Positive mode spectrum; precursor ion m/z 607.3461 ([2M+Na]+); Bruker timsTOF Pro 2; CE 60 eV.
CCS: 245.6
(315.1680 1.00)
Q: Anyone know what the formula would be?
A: C16H24N2O3
Q: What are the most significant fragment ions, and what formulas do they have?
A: 315.1680 C16H24N2NaO3+
